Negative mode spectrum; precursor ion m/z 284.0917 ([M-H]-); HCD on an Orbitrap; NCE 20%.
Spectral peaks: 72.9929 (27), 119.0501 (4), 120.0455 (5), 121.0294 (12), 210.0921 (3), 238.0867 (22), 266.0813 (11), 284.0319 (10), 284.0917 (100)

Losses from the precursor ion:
H2O (water) to 266.0813, CH2O2 (formic acid (or H2O + CO)) to 238.0867
What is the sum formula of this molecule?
C16H15NO4
Compound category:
Benzene and substituted derivatives / Benzoic acids and derivatives
Suggested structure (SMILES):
O=C(NC(c1ccccc1)C(O)C(=O)O)c1ccccc1
